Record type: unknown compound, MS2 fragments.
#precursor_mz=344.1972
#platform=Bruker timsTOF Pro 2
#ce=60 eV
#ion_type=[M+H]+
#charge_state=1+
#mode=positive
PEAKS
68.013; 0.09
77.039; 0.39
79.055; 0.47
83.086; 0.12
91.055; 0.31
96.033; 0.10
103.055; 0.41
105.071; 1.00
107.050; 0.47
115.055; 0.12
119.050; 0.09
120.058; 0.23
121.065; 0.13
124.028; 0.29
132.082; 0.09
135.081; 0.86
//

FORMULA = C19H25N3O3
GROUPS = amide, benzene ring
SMILES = CCc1ccccc1OCc1nc(CC(=O)NC2CCCCC2)no1
